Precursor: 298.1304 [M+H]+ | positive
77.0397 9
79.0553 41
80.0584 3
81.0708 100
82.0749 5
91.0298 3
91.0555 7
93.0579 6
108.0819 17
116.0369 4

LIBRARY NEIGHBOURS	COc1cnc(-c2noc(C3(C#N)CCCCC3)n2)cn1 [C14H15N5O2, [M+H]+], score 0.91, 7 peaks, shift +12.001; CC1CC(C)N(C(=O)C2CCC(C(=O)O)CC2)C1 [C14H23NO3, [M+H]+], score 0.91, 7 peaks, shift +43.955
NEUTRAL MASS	297.1226
FORMULA	C15H15N5O2
RDBE	11
SMILES	N#CC1(c2nc(-c3ccc(C(N)=O)nc3)no2)CCCCC1
INSTRUMENT	Bruker timsTOF Pro 2
COLLISION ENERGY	60 eV
CCS	180.5
